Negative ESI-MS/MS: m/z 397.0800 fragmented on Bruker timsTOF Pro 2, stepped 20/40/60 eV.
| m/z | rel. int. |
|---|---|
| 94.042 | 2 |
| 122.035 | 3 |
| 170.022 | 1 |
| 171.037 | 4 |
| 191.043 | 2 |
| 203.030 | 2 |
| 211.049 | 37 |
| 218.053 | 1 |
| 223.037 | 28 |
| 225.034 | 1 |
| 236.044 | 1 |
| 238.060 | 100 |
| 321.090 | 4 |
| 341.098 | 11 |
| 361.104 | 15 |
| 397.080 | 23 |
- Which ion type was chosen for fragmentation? [M-H]-
- Suggest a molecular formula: C16H14ClF3N6O
- Identify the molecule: N-{1-[2-chloro-5-(trifluoromethyl)phenyl]-3-methyl-1H-pyrazol-5-yl}-3-(4H-1,2,4-triazol-3-yl)propanamide
- Annotation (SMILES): Cc1cc(NC(=O)CCc2nnc[nH]2)n(-c2cc(C(F)(F)F)ccc2Cl)n1
